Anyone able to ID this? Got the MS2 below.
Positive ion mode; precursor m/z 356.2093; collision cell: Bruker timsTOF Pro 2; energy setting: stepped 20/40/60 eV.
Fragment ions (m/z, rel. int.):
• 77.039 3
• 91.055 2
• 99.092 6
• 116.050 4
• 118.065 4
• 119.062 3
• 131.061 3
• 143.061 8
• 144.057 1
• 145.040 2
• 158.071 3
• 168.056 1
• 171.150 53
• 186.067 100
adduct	[M+H]+
formula	C19H25N5O2
name	4-[(oxolan-3-yl)methyl]-N-(1-phenyl-1H-pyrazol-3-yl)piperazine-1-carboxamide
smiles	O=C(Nc1ccn(-c2ccccc2)n1)N1CCN(CC2CCOC2)CC1
